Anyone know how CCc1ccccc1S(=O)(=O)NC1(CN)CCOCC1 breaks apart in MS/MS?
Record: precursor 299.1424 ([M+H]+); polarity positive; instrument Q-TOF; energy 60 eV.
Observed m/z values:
[mass=77.040;height=100, mass=79.055;height=34 [C6H7+], mass=80.050;height=21 [C5H6N+], mass=81.057;height=45 [C5H7N+], mass=96.082;height=8 [C6H10N+], mass=97.065;height=36 [C6H9O+], mass=105.073;height=17, mass=179.079;height=11]
CCS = 170.5
